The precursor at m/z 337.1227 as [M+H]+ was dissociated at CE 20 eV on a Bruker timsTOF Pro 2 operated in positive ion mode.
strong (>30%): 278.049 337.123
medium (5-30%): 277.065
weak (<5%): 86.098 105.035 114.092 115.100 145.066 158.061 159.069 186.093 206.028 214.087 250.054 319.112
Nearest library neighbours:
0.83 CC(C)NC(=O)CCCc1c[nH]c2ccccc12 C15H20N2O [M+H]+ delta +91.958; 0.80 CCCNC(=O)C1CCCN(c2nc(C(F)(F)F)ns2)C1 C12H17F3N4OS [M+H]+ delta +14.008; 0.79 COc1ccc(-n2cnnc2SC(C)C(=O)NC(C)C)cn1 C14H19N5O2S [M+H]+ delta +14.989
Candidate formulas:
C17H16N6S (-0.9 ppm), C16H20N2O4S (+3.1 ppm), C19H17ClN4 (+3.7 ppm), C17H21O5P (+8.2 ppm); 79 CHNOPSFCl formulas within 10 ppm
Empirical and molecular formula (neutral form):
C16H20N2O4S
Single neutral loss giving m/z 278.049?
C3H9N
Structure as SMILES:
c1(-c2cc(CS(=O)(=O)C(C)C(=O)NCCC)no2)ccccc1
